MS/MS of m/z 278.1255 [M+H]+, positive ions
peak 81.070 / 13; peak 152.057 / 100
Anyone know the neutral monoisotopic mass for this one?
277.1175
Predicted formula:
C12H15N5O3
Top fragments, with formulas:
152.057 C5H6N5O+, 81.070 C6H9+
Key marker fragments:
152.057 = protonated guanine
Structural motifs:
alcohol; imidazole; pyrimidine
Proper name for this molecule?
Entecavir
Assigned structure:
C=C1C(CO)C(O)CC1n1cnc2c(=O)nc(N)[nH]c21
Which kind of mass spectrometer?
Orbitrap ID-X
Energy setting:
30% (normalized)
